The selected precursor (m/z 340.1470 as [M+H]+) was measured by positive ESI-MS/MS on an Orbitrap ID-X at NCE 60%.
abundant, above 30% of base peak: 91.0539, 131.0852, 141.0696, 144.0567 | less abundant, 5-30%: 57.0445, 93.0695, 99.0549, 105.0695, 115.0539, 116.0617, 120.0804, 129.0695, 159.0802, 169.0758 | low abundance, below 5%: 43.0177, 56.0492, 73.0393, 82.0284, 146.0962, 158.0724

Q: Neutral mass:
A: 339.1405
Q: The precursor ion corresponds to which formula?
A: C19H22N3OS+
Q: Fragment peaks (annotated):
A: 169.0758 C11H9N2+, 159.0802 C11H11O+, 141.0696 C11H9+, 131.0852 C10H11+, 91.0539 C7H7+
Q: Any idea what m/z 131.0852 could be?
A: C10H11+
Q: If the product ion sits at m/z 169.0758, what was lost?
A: C8H13NOS
Q: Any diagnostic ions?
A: 91.0539 = benzyl/tropylium
Q: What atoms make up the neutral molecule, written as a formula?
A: C19H21N3OS
Q: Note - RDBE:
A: 11
Q: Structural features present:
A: amide, benzene ring
Q: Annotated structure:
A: Cc1ccc(C2CC2C(=O)NNC(=S)NCc2ccccc2)cc1
Q: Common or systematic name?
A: N-benzyl-2-{[2-(4-methylphenyl)cyclopropyl]carbonyl}hydrazinecarbothioamide
